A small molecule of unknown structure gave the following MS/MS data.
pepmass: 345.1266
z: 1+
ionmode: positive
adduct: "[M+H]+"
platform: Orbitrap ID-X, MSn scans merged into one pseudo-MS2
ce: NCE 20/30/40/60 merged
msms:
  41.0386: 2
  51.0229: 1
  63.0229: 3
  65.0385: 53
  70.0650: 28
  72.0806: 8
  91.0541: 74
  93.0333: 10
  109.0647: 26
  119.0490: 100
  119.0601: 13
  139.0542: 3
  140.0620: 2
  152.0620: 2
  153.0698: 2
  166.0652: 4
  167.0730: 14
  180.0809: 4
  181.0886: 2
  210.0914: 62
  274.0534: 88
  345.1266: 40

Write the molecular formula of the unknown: C18H20N2O3S
functional_groups: amide, sulfonamide, benzene ring, pyrrolidine
Structure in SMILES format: Cc1cccc(C(=O)Nc2ccc(S(=O)(=O)N3CCCC3)cc2)c1
Identify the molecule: 3-methyl-N-[4-(pyrrolidin-1-ylsulfonyl)phenyl]benzamide
